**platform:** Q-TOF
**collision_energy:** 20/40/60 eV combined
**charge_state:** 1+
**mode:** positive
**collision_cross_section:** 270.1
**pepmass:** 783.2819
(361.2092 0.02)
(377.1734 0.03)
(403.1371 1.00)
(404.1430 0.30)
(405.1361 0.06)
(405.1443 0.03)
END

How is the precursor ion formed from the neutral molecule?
[2M+Na]+
Neutral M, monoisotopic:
380.1482
Neutral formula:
C18H22F2N4OS
Molecular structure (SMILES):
O=C(NC1CCN(c2c(F)cccc2F)C1)NC(C)(C)c1nc(C)cs1
State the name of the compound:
1-[1-(2,6-difluorophenyl)pyrrolidin-3-yl]-3-[2-(4-methyl-1,3-thiazol-2-yl)propan-2-yl]urea
